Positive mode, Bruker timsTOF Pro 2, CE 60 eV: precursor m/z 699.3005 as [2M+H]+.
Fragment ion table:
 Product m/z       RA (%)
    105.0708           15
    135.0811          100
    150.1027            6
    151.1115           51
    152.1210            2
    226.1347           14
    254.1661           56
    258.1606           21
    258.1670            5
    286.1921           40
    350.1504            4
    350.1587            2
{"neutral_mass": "349.1460", "formula": "C17H23N3O3S", "precursor_ion": "C34H47N6O6S2+", "smiles": "COc1ccc(C)cc1CS(=O)(=O)Cc1nnc(C2CCC2)n1C", "name": "3-cyclobutyl-5-{[(2-methoxy-5-methylphenyl)methanesulfonyl]methyl}-4-methyl-4H-1,2,4-triazole"}
